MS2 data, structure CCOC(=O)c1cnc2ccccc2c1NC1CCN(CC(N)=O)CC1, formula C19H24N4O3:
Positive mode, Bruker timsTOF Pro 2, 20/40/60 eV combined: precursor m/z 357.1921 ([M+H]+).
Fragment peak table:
m/z 84.081, intensità 16 | m/z 87.055, intensità 9 |
m/z 96.081, intensità 40 | m/z 124.076, intensità 4 |
m/z 128.050, intensità 3 | m/z 141.103, intensità 17 |
m/z 171.056, intensità 14 | m/z 174.056, intensità 4 |
m/z 189.066, intensità 8 | m/z 202.087, intensità 5 |
m/z 217.097, intensità 12 | m/z 357.193, intensità 100
Collision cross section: 187.7
